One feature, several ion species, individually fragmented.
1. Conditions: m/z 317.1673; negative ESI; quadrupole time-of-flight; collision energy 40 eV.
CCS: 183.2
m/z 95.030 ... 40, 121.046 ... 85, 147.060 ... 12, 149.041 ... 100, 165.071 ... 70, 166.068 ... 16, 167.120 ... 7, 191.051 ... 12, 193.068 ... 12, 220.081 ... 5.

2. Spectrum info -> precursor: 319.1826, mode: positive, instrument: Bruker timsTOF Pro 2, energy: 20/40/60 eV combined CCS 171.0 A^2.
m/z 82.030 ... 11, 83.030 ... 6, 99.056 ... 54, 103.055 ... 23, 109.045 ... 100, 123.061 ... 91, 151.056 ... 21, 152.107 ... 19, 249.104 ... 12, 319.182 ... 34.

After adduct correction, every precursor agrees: 318.1746 from 317.1673 as [M-H]-; 318.1753 from 319.1826 as [M+H]+.
Give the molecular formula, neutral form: C18H23FN2O2
Main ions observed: from the [M+H]+ precursor, 152.107 C9H14NO+; 151.056 C9H8FO+; 123.061 C8H8F+; 109.045 C7H6F+; 99.056 C4H7N2O+
Molecular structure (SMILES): CCC(CC)c1cc(CNC(=O)CCc2ccc(F)cc2)on1
